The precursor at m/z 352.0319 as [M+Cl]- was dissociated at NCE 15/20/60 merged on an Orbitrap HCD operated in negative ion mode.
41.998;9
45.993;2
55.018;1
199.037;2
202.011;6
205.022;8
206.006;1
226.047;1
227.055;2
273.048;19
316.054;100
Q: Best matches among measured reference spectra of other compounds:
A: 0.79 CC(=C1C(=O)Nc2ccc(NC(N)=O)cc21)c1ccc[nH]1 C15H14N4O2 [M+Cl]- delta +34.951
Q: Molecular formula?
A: C12H10F3N3O4
Q: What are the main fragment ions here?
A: 316.054 C12H9F3N3O4-, 273.048 C11H8F3N2O3-, 41.998 CNO-
Q: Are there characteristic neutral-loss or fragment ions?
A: 41.998 = cyanate
Q: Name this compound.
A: nilutamide
Q: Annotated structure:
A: CC1(C)NC(=O)N(c2ccc([N+](=O)[O-])c(C(F)(F)F)c2)C1=O
